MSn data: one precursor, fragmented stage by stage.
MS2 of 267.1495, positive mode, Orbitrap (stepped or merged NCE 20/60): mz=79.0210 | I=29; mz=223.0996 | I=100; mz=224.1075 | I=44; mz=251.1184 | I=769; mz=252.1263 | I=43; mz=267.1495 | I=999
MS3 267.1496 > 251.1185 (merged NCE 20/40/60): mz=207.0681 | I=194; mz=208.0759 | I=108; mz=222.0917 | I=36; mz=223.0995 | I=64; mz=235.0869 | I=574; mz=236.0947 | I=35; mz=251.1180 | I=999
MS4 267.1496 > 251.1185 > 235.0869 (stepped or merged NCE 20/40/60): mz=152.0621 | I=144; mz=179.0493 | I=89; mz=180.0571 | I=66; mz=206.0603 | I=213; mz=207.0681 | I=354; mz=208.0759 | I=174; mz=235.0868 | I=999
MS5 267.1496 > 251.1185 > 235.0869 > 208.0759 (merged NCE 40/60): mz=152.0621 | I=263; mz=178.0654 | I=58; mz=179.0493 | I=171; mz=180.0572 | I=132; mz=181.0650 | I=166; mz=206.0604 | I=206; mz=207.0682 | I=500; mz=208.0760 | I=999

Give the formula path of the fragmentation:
C17H19N2O+ -(CH4)-> C16H15N2O+ -(CH4)-> C15H11N2O+ -(CHN)-> C14H10NO+
- Which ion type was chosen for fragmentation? [M]+
- What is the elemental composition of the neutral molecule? C17H19N2O+
- Chemical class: Organoheterocyclic compounds > Benzopyrans > 1-benzopyrans
- Common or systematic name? 3,6-bis(dimethylamino)xanthylium
- Translate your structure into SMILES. CN(C)c1ccc2cc3ccc(=[N+](C)C)cc-3oc2c1
